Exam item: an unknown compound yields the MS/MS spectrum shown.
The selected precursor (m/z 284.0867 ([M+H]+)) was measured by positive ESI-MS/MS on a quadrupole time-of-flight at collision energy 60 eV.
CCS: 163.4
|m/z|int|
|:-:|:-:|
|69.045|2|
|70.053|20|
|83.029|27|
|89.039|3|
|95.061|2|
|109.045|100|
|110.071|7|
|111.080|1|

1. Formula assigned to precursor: C12H15FN3O2S+
2. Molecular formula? C12H14FN3O2S
3. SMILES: Cc1n[nH]c(C)c1NS(=O)(=O)Cc1ccc(F)cc1
